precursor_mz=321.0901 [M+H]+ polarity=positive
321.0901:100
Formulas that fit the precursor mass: C15H16N2O4S (-0.8 ppm), C18H12F4O (+1.2 ppm), C7H18ClFN6O3S (-1.7 ppm), C15H22ClFS2 (-2.3 ppm), C16H17FN2S2 (+3.5 ppm); 40 CHNOPSFCl formulas within 5 ppm
Elemental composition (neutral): C15H16N2O4S
Which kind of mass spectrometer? Orbitrap ID-X
CE: 20% (normalized)
